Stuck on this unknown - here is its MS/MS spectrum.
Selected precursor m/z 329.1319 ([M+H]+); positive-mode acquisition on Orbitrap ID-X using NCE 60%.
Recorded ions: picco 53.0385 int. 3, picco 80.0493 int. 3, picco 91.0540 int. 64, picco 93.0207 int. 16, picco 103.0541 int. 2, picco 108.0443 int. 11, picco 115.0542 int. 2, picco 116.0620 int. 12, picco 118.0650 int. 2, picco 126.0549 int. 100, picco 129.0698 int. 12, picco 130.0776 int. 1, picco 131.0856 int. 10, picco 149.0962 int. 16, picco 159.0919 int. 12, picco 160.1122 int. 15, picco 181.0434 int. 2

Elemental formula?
C18H20N2O2S
Compound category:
Benzenoids > Tetralins
Structural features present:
methoxy; benzene ring; pyridine
Top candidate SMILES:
c1ccc(N(C)C(=S)Oc2ccc3c(c2)CCCC3)nc1OC
Molecule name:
Liranaftate
